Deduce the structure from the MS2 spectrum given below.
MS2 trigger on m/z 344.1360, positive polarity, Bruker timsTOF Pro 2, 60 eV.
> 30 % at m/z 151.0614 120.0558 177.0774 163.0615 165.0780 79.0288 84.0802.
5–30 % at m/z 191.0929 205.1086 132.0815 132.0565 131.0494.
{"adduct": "[M+H]+", "fragments": "191.0929 C9H11N4O+, 177.0774 C8H9N4O+, 165.0780 C7H9N4O+, 163.0615 C7H7N4O+, 151.0614 C6H7N4O+, 120.0558 C6H6N3+, 84.0802 C5H10N+, 79.0288 C4H3N2+", "formula": "C16H17N5O4", "rdbe": "11", "smiles": "NC(=O)c1ccc(N2CCC(Oc3ccc([N+](=O)[O-])cc3)CC2)nn1"}
